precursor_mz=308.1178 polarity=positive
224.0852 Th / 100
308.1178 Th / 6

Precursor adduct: [M+H]+
Which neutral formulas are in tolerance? C13H17N5O2S (+0.7 ppm), C13H14F5N3 (-0.9 ppm), C10H15F2N5O4 (+4.3 ppm); 21 CHNOPSFCl formulas within 5 ppm
Determine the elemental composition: C13H17N5O2S
Assign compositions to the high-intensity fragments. 224.0852 C10H14N3OS+
Resolved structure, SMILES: Cc1noc(C2CCCCN2CC(=O)Nc2nccs2)n1
MS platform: Orbitrap ID-X
Collision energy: NCE 15
